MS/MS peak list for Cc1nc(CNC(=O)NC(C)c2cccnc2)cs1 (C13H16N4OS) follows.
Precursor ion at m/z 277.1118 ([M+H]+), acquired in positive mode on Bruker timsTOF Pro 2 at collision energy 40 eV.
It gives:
abundant [over 30%]	112.022 [C5H6NS+]
less abundant [5 to 30%]	70.995, 106.065 [C7H8N+], 149.072 [C8H9N2O+]
low abundance [up to 5%]	129.049 [C5H9N2S+]
